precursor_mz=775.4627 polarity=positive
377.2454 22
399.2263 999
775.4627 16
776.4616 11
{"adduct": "[2M+Na]+", "neutral_mass": "376.2362", "formula": "C21H32N2O4", "precursor_ion": "C42H64N4NaO8+", "fragments": "399.2263 C21H32N2NaO4+", "instrument": "Bruker timsTOF Pro 2", "collision_energy": "stepped 20/40/60 eV", "ccs": "273.6"}
